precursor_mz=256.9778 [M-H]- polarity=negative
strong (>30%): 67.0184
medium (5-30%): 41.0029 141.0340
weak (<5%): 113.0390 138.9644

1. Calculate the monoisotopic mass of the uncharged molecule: 257.9850
2. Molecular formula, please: C11H8Cl2O3
3. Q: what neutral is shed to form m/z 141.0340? CH2Cl2O2
4. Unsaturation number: 7
5. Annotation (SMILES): c1cc(C(=O)C2CC2C(=O)O)cc(Cl)c1Cl
6. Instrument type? Orbitrap ID-X
7. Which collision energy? 60% (normalized)
